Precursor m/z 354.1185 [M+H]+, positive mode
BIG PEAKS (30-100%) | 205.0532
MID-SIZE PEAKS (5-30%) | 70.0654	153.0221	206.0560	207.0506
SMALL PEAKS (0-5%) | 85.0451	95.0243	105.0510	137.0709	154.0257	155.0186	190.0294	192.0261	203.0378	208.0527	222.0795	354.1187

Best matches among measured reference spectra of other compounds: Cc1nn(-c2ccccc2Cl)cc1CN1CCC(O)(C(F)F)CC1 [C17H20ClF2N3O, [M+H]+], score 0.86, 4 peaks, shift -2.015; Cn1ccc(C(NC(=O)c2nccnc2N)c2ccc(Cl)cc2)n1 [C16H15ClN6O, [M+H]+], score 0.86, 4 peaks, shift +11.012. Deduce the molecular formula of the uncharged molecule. C17H18ClF2N3O. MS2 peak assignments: 205.0532 C11H10ClN2+, 85.0451 C5H6F+, 70.0654 C4H8N+. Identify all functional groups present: amide; benzene ring; pyrrolidine; imidazole; aryl chloride. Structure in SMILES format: O=C(C1CCC(F)(F)C1)N1CCCC1c1nc2cc(Cl)ccc2[nH]1. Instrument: Bruker timsTOF Pro 2. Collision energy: 40 eV. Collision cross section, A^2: 185.1.
